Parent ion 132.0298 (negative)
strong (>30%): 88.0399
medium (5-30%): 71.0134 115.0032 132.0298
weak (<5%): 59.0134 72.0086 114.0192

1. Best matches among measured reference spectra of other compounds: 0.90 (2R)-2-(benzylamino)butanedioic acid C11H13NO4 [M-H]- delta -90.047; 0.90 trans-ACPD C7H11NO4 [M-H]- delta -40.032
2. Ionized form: [M-H]-
3. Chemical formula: C4H7NO4
4. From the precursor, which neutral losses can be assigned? H3N (ammonia) to 115.0032, CO2 (carbon dioxide) to 88.0399
5. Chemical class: Carboxylic acids and derivatives / Amino acids, peptides, and analogues
6. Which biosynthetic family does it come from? Amino acids and Peptides / Small peptides / Aminoacids
7. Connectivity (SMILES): C(=O)(O)CC(N)C(=O)O
8. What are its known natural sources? Caenorhabditis elegans, Homo sapiens, Escherichia coli, Chondria armata, among others
9. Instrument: Orbitrap ID-X
10. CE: NCE 30%
